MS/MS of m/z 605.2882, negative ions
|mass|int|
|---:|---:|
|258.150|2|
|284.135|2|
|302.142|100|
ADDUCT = [2M-H]-
FORMULA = C17H21NO4
FRAGMENTS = 302.142 C17H20NO4-
RDBE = 8
GROUPS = carboxylic acid, amide, benzene ring
SMILES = C1C2CCC(O2)C1C(=O)Nc1ccc(CC(C)C(=O)O)cc1
INSTRUMENT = Bruker timsTOF Pro 2
COLLISION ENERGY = 40 eV
CCS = 242.2
